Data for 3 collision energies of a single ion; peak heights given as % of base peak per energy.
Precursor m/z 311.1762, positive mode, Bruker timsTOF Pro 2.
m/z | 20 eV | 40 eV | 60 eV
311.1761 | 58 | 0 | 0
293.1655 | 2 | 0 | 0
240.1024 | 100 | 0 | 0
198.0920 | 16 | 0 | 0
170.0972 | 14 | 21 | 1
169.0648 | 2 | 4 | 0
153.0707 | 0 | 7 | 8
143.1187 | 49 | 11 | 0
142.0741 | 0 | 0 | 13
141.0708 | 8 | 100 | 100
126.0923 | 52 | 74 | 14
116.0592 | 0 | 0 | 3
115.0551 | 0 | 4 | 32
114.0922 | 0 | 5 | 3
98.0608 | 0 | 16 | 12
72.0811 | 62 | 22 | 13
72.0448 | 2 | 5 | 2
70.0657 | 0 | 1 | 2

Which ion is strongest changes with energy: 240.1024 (C15H14NO2+) at the low end, 141.0708 (C11H9+) at the high end.
{"adduct": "[M+H]+", "fragments": "240.1024 C15H14NO2+; 198.0920 C13H12NO+; 170.0972 C12H12N+; 143.1187 C7H15N2O+; 141.0708 C11H9+; 126.0923 C7H12NO+; 98.0608 C5H8NO+; 72.0811 C4H10N+", "formula": "C19H22N2O2", "smiles": "O=C(Cc1ccc2ccccc2c1)NCCC(=O)N1CCCC1"}
